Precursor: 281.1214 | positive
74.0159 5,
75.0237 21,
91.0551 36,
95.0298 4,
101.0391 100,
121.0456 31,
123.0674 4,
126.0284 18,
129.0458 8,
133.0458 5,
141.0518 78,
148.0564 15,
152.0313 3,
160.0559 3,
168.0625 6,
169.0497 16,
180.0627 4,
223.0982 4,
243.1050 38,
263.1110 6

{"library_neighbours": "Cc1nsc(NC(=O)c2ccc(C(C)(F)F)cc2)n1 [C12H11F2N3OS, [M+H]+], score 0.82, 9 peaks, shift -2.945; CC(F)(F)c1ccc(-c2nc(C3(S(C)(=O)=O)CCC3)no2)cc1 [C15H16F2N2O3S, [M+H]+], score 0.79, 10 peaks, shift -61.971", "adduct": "[M+H]+", "formula": "C13H14F2N4O", "neutral_losses": "H2O (water) to 263.1110", "smiles": "Cc1nc(NC(=O)c2ccc(C(C)(F)F)cc2)nn1C", "instrument": "Bruker timsTOF Pro 2", "collision_energy": "60 eV", "ccs": "166.5"}
